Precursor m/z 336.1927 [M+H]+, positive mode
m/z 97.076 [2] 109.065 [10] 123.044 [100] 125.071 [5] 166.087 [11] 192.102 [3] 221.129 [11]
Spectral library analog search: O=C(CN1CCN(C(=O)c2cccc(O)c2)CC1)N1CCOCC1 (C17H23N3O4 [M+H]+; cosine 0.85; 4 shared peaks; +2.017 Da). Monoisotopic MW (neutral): 335.1845. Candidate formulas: C20H24F3N (-2.0 ppm), C17H25N3O4 (+2.7 ppm), C15H22FN7O (-4.7 ppm), C14H29N3O4S (-7.3 ppm), C8H24F3N9S (+8.0 ppm); 27 CHNOPSFCl formulas within 10 ppm. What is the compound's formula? C17H25N3O4. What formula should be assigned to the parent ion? C17H26N3O4+. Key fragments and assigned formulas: 221.129 C12H17N2O2+; 166.087 C9H12NO2+; 125.071 C6H9N2O+; 123.044 C7H7O2+. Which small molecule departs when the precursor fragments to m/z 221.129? C5H9NO2. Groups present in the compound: amide, tertiary amine, piperazine, morpholine, furan. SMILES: Cc1cc(C)c(C(=O)N2CCN(CC(=O)N3CCOCC3)CC2)o1. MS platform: Bruker timsTOF Pro 2. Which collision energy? 40 eV. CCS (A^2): 189.0.
